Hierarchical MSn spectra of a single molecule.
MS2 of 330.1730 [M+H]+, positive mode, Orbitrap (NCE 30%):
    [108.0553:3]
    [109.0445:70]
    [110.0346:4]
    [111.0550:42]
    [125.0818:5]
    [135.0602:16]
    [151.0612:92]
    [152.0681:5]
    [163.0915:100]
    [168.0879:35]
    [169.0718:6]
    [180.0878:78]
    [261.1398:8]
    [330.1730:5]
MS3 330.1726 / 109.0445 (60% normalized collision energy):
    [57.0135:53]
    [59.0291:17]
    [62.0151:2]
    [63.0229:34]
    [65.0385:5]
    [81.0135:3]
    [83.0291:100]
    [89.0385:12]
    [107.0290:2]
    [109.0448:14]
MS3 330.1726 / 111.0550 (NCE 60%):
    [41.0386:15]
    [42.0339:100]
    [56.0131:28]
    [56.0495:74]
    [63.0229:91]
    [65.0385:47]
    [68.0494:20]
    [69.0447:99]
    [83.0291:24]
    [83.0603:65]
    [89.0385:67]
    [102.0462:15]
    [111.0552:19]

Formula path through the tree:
C17H21FN5O+, minus C10H15N5O gives C7H6F+
C17H21FN5O+, minus C12H14FN3 gives C5H7N2O+
Formula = C17H20FN5O
Name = N-({1-[(4-fluorophenyl)methyl]cyclopropyl}methyl)-5H,6H,7H,8H-[1,2,4]triazolo[1,5-a]pyrazine-7-carboxamide
Smiles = O=C(NCC1(Cc2ccc(F)cc2)CC1)N1CCn2ncnc2C1
